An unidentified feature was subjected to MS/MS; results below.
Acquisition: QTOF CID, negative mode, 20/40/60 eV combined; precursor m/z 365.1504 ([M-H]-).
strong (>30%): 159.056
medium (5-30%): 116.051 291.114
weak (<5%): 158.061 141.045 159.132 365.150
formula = C21H22N2O4
smiles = C(=O)(CC(C)(NC(=O)c1cc2ccccc2[nH]1)c1cccc(OC)c1)OC
